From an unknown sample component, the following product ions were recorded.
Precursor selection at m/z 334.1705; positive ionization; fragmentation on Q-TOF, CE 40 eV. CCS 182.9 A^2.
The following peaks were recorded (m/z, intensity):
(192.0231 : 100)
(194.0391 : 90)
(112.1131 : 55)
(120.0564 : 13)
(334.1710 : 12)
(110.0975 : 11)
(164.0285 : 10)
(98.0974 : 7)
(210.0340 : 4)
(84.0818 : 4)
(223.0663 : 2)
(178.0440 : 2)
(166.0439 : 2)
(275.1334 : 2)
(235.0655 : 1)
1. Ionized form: [M+H]+
2. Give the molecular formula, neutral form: C16H23N5OS
3. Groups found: amide; tertiary amine; piperidine; pyrazole; thiazole
4. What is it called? N-methyl-2-(1-methyl-1H-pyrazol-4-yl)-N-[(1-methylpiperidin-3-yl)methyl]-1,3-thiazole-4-carboxamide
5. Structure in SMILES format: C(C1CCCN(C)C1)N(C)C(=O)c1csc(-c2cnn(C)c2)n1
